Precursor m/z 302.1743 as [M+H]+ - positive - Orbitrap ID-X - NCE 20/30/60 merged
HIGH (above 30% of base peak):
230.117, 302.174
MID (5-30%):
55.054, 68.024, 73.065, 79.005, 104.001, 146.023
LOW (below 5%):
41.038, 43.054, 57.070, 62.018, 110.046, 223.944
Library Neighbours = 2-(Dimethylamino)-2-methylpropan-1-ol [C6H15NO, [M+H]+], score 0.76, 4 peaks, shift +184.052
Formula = C13H24ClN5O
Fragments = 230.117 C9H17ClN5+, 146.023 C3H5ClN5+, 110.046 C3H4N5+, 73.065 C4H9O+, 55.054 C4H7+
Smiles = CCCCCCNc1nc(Cl)nc(NC(C)(C)CO)n1
